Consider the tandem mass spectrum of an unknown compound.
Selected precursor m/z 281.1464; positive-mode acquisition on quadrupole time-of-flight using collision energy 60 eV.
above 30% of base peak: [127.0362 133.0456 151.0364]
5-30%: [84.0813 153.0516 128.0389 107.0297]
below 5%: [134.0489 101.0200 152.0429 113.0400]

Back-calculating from [M+H]+, 281.1464 - 1.0073 yields a neutral mass of 280.1391 Da.
Candidate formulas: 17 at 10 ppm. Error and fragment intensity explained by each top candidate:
C15H18F2N2O +1.4 ppm, 100%
C10H16N8O2 -1.8 ppm, 68%
C12H25ClN2OS +5.4 ppm, 65%
C11H25N2O2PS +6.0 ppm, 65%
C8H15F3N8 +6.9 ppm, 94%
C15H18F2N2O explains the most fragment signal, so it is taken as the formula (+1.4 ppm, 7 rings plus double bonds).
My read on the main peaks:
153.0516 C9H7F2+, loss of C6H12N2O
151.0364 C9H5F2+, loss of C6H14N2O
127.0362 C7H5F2+, loss of C8H14N2O
107.0297 C7H4F+, loss of C8H15FN2O
84.0813 C5H10N+, loss of C10H9F2NO; tetrahydropyridinium (piperidine type)
Suggested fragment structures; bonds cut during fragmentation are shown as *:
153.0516 *C1CC1c1cc(F)ccc1F
151.0364 *C1CC1c1cc(F)ccc1F
127.0362 *C(*)c1cc(F)ccc1F
Result: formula C15H18F2N2O, SMILES NC1CCCN(C(=O)C2CC2c2cc(F)ccc2F)C1
